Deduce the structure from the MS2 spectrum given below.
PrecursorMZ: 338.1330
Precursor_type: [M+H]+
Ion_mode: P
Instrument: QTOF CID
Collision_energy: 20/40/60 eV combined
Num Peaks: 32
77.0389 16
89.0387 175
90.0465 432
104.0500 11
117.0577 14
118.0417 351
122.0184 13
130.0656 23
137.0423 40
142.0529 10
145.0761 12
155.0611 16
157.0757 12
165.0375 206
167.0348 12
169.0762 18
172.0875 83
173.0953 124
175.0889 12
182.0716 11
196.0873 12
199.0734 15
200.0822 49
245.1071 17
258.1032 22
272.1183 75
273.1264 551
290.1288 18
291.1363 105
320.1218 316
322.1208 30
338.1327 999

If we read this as [M+H]+, the neutral should be 338.1330 - 1.0073 = 337.1257 Da.
Mass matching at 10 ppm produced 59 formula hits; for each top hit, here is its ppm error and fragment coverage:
C16H20FN3O2S -0.9 ppm, 94%
C19H19N3OS +2.5 ppm, 98%
C9H17F2N9OS +3.7 ppm, 98%
C16H17F2N3O3 +5.7 ppm, 85%
Tied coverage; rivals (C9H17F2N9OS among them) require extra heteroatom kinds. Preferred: C19H19N3OS, +2.5 ppm, RDBE 12.
Observed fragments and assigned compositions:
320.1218 C19H18N3S+, loss of water (H2O)
291.1363 C18H17N3O+, loss of CH3S
273.1264 C18H15N3+, loss of CH5OS
172.0875 C10H10N3+, loss of C9H10OS
165.0375 C9H9OS+, loss of C10H11N3
90.0465 C7H6+, loss of C12H14N3OS
89.0387 C7H5+, loss of C12H15N3OS
Proposed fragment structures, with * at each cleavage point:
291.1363 *Cc1ccc(C(=O)Nc2nn(-c3ccccc3)cc2C)cc1
172.0875 *Nc1nn(-c2ccccc2)cc1C
165.0375 *C(=O)c1ccc(CSC)cc1
90.0465 *Cc1ccc(*)cc1
Formula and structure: C19H19N3OS; c1(C)cn(-c2ccccc2)nc1NC(=O)c1ccc(CSC)cc1
Be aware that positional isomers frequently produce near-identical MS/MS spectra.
